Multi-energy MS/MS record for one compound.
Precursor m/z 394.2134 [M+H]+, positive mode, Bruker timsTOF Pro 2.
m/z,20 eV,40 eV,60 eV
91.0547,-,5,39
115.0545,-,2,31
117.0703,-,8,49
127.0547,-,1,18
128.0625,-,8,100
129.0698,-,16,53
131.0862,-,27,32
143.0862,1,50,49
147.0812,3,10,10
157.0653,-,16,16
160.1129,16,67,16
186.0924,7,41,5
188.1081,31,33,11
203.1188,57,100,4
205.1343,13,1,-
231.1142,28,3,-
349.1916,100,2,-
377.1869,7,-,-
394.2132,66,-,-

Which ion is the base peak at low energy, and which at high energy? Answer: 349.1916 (C22H25N2O2+) and 128.0625 (C10H8+), respectively.
{"formula": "C23H27N3O3", "smiles": "C1COc2ccccc2C1CNC(=O)N1CCC(C(N)=O)(c2ccccc2)CC1"}
